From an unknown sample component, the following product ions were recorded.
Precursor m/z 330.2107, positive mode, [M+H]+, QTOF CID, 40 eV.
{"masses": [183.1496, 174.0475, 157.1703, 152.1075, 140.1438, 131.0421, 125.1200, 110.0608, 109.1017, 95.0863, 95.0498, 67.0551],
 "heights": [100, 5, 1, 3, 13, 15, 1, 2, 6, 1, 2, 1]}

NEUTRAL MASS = 329.2027
FORMULA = C15H25F2N5O
RDBE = 5
NAME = 3-{[1-(difluoromethyl)-1H-imidazol-2-yl]methyl}-1-[(1,3,3-trimethylpiperidin-2-yl)methyl]urea
SMILES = CN1CCCC(C)(C)C1CNC(=O)NCc1nccn1C(F)F
